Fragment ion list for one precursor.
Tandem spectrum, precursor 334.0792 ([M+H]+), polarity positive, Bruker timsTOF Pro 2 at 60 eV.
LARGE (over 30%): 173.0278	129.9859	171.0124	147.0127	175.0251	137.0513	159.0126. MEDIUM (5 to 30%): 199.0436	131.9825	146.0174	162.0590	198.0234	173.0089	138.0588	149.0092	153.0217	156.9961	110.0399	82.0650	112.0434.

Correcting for [M+H]+, the parent compound comes out at 334.0792 - 1.0073 = 333.0719 Da.
Only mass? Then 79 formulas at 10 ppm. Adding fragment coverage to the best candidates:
C11H11ClF3N7 +0.8 ppm, 100%
C13H17ClFN3O2S +1.6 ppm, 97%
C9H10F3N9S -3.8 ppm, 100%
The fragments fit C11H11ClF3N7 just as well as C13H17ClFN3O2S, but the true formula is C13H17ClFN3O2S (+1.6 ppm, RDBE 6).
Main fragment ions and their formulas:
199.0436 C9H9ClFN2+, loss of C4H9NO2S
198.0234 C8H6ClFN3+, loss of C5H12O2S
173.0278 C7H7ClFN2+, loss of C6H11NO2S
171.0124 C7H5ClFN2+, loss of C6H13NO2S
162.0590 C6H12NO2S+, loss of C7H6ClFN2
159.0126 C6H5ClFN2+, loss of C7H13NO2S
147.0127 C5H5ClFN2+, loss of C8H13NO2S
137.0513 C7H6FN2+, loss of C6H12ClNO2S
129.9859 C5H2ClFN+, loss of C8H16N2O2S
Proposed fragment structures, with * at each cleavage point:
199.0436 *CCN(CC*)c1ncc(Cl)cc1F
147.0127 *N(*)c1ncc(Cl)cc1F
129.9859 *c1ncc(Cl)cc1F
Compound: O=S1(=O)CCC(N2CCN(c3ncc(Cl)cc3F)CC2)C1; Formula: C13H17ClFN3O2S
